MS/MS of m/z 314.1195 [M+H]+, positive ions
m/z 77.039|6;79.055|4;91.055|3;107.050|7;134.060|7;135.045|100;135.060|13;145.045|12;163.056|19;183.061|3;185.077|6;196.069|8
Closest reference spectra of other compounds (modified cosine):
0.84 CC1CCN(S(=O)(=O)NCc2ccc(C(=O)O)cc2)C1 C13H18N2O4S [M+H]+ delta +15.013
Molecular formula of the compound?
C18H16FNO3
What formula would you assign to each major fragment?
163.056 C10H8FO+, 145.045 C10H6F+, 135.060 C9H8F+, 134.060 C8H8NO+
Unsaturation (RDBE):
11
Enter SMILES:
c1ccc(C(=O)O)cc1CNC(=O)C1CC1c1ccc(F)cc1
Which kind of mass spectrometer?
Bruker timsTOF Pro 2
Collision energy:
40 eV
Collision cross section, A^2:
179.8
